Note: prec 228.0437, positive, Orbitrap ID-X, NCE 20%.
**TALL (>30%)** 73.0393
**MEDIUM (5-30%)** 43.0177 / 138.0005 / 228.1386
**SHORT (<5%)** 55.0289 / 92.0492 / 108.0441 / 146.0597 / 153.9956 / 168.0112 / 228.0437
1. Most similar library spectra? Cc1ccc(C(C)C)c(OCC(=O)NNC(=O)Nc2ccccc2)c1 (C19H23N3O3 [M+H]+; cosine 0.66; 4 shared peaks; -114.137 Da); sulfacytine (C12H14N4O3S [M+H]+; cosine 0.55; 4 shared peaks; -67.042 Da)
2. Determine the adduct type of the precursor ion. [M+H]+
3. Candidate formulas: C8H9N3O3S (-0.2 ppm), C6H11F2N3S2 (+0.8 ppm), C6H11FNO5P (+2.4 ppm), C8H7ClFN5 (-4.3 ppm); 11 CHNOPSFCl formulas within 5 ppm
4. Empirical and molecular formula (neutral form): C8H9N3O3S
5. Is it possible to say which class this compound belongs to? Benzene and substituted derivatives / Nitrobenzenes
6. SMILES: c1ccc([N+](=O)[O-])c(SCC(=O)NN)c1
